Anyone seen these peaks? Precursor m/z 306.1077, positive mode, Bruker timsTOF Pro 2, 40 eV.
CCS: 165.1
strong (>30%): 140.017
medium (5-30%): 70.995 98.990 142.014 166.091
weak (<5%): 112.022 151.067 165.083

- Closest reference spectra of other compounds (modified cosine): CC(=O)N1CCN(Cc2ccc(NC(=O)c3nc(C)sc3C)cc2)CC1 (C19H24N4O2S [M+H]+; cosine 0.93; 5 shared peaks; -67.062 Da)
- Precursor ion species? [M+H]+
- What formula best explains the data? C15H16FN3OS
- Key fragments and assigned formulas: 166.091 C9H11FN2+, 165.083 C9H10FN2+, 140.017 C6H6NOS+, 112.022 C5H6NS+
- Which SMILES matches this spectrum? Cc1nc(C(=O)N2CCN(C)c3ccc(F)cc32)c(C)s1
